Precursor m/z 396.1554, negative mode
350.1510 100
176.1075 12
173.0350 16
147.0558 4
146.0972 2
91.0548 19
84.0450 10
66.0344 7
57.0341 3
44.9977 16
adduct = [M+HCOO]-
formula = C20H21N3O3
smiles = Cc1nc2cc(NC(=O)N3CCOC(Cc4ccccc4)C3)ccc2o1
instrument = Orbitrap ID-X
collision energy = NCE 15/20/60 merged
